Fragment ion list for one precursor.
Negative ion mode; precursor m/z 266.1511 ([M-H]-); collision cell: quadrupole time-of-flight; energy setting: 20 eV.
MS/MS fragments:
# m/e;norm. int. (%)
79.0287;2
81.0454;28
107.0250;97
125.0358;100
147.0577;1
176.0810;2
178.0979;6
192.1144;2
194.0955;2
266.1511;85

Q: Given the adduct [M-H]-, what is the neutral mass? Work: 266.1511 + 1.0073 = 267.1584 Da.
Got 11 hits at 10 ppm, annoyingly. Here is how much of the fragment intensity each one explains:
C13H21N3O3 +0.3 ppm, 100%
C11H26NO4P -5.9 ppm, 85%
C12H26ClNO3 -6.5 ppm, 85%
The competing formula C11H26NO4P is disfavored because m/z 81.0454, explained by C13H21N3O3 as C4H5N2-, is not a subformula ion of it.
Top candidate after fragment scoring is C13H21N3O3 at +0.3 ppm with RDBE 5.
Which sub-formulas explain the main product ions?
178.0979 C9H12N3O-, loss of C4H8O2
107.0250 C5H3N2O-, loss of C8H17NO2
81.0454 C4H5N2-, loss of C9H15NO3
Fragment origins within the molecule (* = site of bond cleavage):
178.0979 *N(CC(*)(C)C)C(=O)Cc1ccn[nH]1
107.0250 *C(=O)Cc1ccn[nH]1
81.0454 *Cc1ccn[nH]1
The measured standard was 1-[6-(methoxymethyl)-2,2-dimethylmorpholin-4-yl]-2-(1H-pyrazol-5-yl)ethan-1-one (C13H21N3O3), SMILES COCC1CN(C(=O)Cc2ccn[nH]2)CC(C)(C)O1.
Can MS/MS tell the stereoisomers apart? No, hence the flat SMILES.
